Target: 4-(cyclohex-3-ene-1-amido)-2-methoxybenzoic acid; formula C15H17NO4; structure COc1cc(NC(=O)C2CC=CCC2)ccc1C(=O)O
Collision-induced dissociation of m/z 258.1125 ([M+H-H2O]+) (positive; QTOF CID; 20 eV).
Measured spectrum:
**Big peaks, > 30 %** 150.054 [C8H8NO2+]
**Mid-size peaks, 5–30 %** 79.054 [C6H7+] / 258.111 [C15H16NO3+]
